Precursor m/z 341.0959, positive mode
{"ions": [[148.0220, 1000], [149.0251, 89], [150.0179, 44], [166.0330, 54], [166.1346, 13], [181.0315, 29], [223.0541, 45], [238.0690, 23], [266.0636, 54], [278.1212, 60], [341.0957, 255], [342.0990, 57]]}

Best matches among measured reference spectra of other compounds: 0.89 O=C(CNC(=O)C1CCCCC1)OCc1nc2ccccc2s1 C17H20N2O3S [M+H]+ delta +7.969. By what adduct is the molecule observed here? [M+H]+. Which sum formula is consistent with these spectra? C18H16N2O3S. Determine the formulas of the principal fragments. 166.0330 C8H8NOS+, 148.0220 C8H6NS+. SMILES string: O=C(Cc1ccccc1)NCC(=O)OCc1nc2ccccc2s1. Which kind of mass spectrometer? Bruker timsTOF Pro 2. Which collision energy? 20 eV. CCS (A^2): 174.4.
